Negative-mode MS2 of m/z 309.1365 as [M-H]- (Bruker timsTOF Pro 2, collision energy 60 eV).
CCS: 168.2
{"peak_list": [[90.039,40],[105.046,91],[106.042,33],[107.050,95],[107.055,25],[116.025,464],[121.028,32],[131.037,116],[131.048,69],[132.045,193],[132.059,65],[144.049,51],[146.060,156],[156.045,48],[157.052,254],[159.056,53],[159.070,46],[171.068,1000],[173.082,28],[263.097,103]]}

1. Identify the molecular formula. C17H18N4O2
2. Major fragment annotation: 171.068 C9H7N4-; 157.052 C8H5N4-; 116.025 C6H2N3-
3. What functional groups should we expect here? phenol; benzene ring; morpholine; pyrimidine
4. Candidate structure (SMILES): Cc1nc(N2CCOC(c3cccc(O)c3)C2)c2cc[nH]c2n1
